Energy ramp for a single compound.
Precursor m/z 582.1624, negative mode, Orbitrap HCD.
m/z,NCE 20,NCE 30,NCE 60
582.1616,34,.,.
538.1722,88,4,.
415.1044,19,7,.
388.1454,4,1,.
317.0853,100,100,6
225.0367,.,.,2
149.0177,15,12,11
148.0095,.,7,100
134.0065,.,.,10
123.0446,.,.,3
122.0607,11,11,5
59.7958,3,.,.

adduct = [M-H]-
fragments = 538.1722 C30H28N5OS2-; 415.1044 C23H19N4S2-; 149.0177 C7H5N2S-; 148.0095 C7H4N2S-; 134.0065 C7H4NS-; 122.0607 C7H8NO-
formula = C31H29N5O3S2
smiles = NCc1ccc(OCCCc2sc(-c3ccc4c(c3)C(=NNc3nc5ccccc5s3)CCC4)nc2C(=O)O)cc1
